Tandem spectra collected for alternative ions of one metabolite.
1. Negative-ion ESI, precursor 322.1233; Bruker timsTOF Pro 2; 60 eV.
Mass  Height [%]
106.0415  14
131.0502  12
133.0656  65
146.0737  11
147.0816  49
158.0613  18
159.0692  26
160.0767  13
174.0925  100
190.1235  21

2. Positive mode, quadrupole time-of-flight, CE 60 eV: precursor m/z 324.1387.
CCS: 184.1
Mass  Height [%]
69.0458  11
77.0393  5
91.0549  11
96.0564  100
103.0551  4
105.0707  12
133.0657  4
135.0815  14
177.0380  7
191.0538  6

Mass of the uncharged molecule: 323.1306 from 322.1233 as [M-H]-; 323.1314 from 324.1387 as [M+H]+.
Q: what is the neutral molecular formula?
C15H21N3O3S
Q: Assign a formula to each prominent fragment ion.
from the [M+H]+ precursor, 177.0380 C10H9OS+; 105.0707 C8H9+; 96.0564 C4H6N3+; 91.0549 C7H7+; 69.0458 C3H5N2+
Top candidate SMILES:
c1(C)cc(S(=O)(=O)Nc2cnn(C)c2)c(C(C)C)cc1OC
